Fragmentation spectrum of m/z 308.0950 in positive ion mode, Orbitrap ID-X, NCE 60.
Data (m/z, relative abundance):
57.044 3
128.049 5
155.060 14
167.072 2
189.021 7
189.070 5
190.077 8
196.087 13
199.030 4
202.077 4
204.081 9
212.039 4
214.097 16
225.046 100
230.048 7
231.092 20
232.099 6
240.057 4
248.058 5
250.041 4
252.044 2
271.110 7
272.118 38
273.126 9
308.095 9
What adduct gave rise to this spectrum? [M+H]+. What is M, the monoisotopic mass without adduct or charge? 307.0876. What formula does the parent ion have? C18H15ClN3+. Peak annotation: 272.118 C18H14N3+; 225.046 C15H10Cl+; 155.060 C10H7N2+. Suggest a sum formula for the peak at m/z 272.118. C18H14N3+. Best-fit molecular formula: C18H14ClN3. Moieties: benzene ring, aryl chloride. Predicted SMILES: Cc1nnc2n1-c1ccccc1C(c1ccc(Cl)cc1)=CC2.
